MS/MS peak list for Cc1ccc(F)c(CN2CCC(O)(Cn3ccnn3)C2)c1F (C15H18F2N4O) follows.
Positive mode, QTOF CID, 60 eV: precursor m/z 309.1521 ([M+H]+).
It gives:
big peaks [30-100%]: 101.0389 141.0512
mid-size peaks [5-30%]: 75.0235 91.0547 95.0296 121.0452
small peaks [0-5%]: 74.0156 115.0357 129.0454 140.0433
